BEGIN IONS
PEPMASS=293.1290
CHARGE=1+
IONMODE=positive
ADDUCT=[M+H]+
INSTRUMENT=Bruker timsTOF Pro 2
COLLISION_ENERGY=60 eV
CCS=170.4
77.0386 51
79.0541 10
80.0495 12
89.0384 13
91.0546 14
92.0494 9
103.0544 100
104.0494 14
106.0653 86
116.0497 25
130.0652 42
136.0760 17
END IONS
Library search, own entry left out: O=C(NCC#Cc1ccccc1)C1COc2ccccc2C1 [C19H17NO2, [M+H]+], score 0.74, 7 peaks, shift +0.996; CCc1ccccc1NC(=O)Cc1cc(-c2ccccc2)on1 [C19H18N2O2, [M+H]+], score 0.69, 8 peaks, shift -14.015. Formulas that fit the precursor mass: C12H22Cl2N4 (-1.5 ppm), C18H16N2O2 (+1.9 ppm), C12H18F2N2O4 (-6.0 ppm), C11H13FN8O (+7.1 ppm), C13H22FO4P (-7.7 ppm); 31 CHNOPSFCl formulas within 10 ppm. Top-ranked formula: C18H16N2O2. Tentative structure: N#Cc1ccc(CCC(=O)N2CCOc3ccccc32)cc1. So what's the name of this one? 4-[3-(3,4-dihydro-2H-1,4-benzoxazin-4-yl)-3-oxopropyl]benzonitrile.
